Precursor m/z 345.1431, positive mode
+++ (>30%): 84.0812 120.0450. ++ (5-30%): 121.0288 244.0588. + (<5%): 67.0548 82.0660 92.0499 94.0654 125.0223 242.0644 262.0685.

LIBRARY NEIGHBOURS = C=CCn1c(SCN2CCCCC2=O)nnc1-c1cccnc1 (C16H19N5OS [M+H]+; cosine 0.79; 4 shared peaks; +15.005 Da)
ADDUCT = [M+H]+
FORMULA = C16H19F3N2O3
PRECURSOR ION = C16H20F3N2O3+
SMILES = O=C(CCC(F)(F)F)Nc1ccc(C(=O)OC2CCNCC2)cc1
INSTRUMENT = Bruker timsTOF Pro 2
COLLISION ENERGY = 40 eV
CCS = 191.9
